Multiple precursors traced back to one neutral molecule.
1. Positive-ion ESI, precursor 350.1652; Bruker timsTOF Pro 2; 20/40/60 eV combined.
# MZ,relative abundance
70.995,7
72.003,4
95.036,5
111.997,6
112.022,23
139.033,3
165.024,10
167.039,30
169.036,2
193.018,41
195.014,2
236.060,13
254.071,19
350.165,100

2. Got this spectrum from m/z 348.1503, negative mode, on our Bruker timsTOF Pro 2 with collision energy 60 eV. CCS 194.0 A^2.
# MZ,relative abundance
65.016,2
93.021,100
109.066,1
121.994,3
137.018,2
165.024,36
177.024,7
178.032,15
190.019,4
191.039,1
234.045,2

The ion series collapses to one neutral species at 349.1579 from 350.1652 as [M+H]+; 349.1576 from 348.1503 as [M-H]-.
Question: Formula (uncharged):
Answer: C16H23N5O2S
Question: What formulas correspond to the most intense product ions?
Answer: from the [M+H]+ precursor, 254.071 C9H12N5O2S+, 236.060 C9H10N5OS+, 193.018 C7H5N4OS+, 167.039 C6H7N4S+, 165.024 C6H5N4S+
Question: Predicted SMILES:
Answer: O=C(NCCOC1CCCCC1C)c1sc(-c2nnc[nH]2)nc1C
